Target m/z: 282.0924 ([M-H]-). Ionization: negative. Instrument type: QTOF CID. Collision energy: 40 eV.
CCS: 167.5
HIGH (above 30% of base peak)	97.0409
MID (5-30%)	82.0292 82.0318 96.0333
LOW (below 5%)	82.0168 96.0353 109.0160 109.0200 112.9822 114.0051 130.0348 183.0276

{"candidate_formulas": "C12H15ClFN5 (-1.1 ppm), C12H17N3O3S (+2.2 ppm), C9H15F6NO2 (-3.6 ppm), C17H14FNO2 (-4.2 ppm), C14H15F2NO3 (-8.2 ppm); 29 CHNOPSFCl formulas within 10 ppm", "formula": "C12H17N3O3S", "fragments": "130.0348 C5H8NOS-; 97.0409 C4H5N2O-; 96.0333 C4H4N2O-; 82.0292 C4H4NO-", "groups": "amide; thioether", "smiles": "Cc1cc(NC(=O)C(C)SCC(=O)NC2CC2)no1"}
